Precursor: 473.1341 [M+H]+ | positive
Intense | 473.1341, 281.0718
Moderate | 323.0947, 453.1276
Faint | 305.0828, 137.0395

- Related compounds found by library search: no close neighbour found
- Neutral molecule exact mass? 472.1271
- What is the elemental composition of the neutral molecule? C22H16F4N6O2
- Compound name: Fluzoparib
- Inferred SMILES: O=C(c1cc(Cc2n[nH]c(=O)c3ccccc23)ccc1F)N1CCn2nc(C(F)(F)F)nc2C1
- Which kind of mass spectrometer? Orbitrap ID-X
- Collision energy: 20% (normalized)
